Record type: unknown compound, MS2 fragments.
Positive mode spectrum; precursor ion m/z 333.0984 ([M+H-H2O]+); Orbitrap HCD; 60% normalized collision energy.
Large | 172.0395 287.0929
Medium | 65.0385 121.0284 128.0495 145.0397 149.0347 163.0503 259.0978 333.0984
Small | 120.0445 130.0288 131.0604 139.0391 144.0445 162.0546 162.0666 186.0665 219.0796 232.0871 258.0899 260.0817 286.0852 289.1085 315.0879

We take [M+H-H2O]+, so the intact neutral weighs 333.0984 + 17.0033 = 350.1017 Da.
Entry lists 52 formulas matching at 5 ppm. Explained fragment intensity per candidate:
C10H16ClFN8O3 -0.3 ppm, 67%
C18H14N4O4 +0.5 ppm, 99%
C10H18N6O6S +2.4 ppm, 72%
C12H15N8O3P +3.5 ppm, 60%
Best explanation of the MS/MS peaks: C18H14N4O4 (+0.5 ppm, RDBE 14).
Breaking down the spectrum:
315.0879 C18H11N4O2+, loss of water (H2O)
287.0929 C17H11N4O+, loss of formic acid (or H2O + CO) (CH2O2)
259.0978 C16H11N4+, loss of C2H2O3
186.0665 C10H8N3O+, loss of C8H5NO2
121.0284 C7H5O2+, loss of C11H8N4O
These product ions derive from O=C(O)c1cccc(Nc2ccnc(Nc3ccccc3C(=O)O)n2)c1, molecular formula C18H14N4O4.
